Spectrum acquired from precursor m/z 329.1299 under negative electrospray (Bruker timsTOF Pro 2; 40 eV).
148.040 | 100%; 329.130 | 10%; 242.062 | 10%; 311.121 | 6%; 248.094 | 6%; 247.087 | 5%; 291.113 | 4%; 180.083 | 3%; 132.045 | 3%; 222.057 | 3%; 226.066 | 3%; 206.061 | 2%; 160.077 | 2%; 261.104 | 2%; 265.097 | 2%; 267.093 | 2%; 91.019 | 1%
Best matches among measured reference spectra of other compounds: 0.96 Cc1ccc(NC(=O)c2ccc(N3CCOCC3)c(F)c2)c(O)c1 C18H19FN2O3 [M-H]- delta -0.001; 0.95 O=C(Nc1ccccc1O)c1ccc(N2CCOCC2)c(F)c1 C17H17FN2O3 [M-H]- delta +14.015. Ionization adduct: [M-H]-. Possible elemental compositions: C18H19FN2O3 (-2.4 ppm), C10H21ClF2N6O2 (-3.3 ppm), C11H25ClFN4O2P (-4.8 ppm), C16H18F4N2O (+5.0 ppm); 59 CHNOPSFCl formulas within 10 ppm. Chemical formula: C18H19FN2O3. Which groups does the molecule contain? amide, phenol, aniline nitrogen, benzene ring, morpholine, aryl fluoride. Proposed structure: c1cc(O)c(NC(=O)c2ccc(N3CCOCC3)c(F)c2)cc1C. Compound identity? 3-fluoro-N-(2-hydroxy-5-methylphenyl)-4-(morpholin-4-yl)benzamide.
